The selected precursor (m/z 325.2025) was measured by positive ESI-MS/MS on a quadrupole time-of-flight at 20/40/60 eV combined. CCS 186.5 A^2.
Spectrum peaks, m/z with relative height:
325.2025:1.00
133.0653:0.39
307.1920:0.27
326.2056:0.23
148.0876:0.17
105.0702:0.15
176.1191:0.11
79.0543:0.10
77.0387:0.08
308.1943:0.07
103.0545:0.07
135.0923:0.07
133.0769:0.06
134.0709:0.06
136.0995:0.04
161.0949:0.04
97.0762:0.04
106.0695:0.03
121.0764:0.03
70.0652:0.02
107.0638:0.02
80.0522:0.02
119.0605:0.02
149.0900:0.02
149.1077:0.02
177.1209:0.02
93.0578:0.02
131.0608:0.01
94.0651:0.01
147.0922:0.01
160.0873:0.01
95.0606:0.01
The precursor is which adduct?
[M+H]+
What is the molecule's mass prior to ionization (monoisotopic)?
324.1950
Precursor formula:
C19H25N4O+
Exercise: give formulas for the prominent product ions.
307.1920 C19H23N4+, 176.1191 C10H14N3+, 148.0876 C8H10N3+, 133.0653 C9H9O+, 105.0702 C8H9+, 103.0545 C8H7+, 79.0543 C6H7+, 77.0387 C6H5+
Calculated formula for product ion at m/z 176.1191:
C10H14N3+
What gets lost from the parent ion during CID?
H2O (water) to 307.1920
Do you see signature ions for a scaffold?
77.0387 = phenyl
What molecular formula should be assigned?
C19H24N4O
Ring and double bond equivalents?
10
What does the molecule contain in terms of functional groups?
amide; tertiary amine; aniline nitrogen; benzene ring; pyridine; piperazine
Tentative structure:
CCc1ccc(C(=O)Nc2ccc(N3CCN(C)CC3)cn2)cc1
